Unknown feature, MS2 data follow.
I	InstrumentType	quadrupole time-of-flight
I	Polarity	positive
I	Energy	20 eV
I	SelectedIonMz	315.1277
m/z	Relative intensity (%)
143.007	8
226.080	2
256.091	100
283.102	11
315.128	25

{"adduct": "[M+H]+", "fragments": "283.102 C14H17ClFN2O+; 256.091 C13H16ClFNO+; 143.007 C7H5ClF+", "formula": "C15H20ClFN2O2", "rdbe": "6", "groups": "amide; methoxy; tertiary amine; benzene ring; pyrrolidine; aryl fluoride; aryl chloride", "name": "1-[(3-chloro-4-fluorophenyl)methyl]-2-(methoxymethyl)-N-methylpyrrolidine-2-carboxamide", "smiles": "CNC(=O)C1(COC)CCCN1Cc1ccc(F)c(Cl)c1"}
